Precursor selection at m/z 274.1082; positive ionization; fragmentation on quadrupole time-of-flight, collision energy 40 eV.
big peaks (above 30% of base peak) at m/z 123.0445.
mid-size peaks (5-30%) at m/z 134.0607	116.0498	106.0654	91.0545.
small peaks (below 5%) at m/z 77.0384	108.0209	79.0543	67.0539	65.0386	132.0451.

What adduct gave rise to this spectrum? [M+H]+
Monoisotopic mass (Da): 273.1001
Which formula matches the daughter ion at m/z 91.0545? C7H7+
Assign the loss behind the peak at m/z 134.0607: C7H8O3
Which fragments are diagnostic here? 77.0384 = phenyl
Neutral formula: C15H15NO4
How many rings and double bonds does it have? 9
Predicted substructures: carboxylic acid; amide; benzene ring; furan
Compound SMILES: CCc1ccc(C(=O)N(C)c2ccccc2C(=O)O)o1
What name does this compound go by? 2-(N-methyl-5-ethylfuran-2-amido)benzoic acid
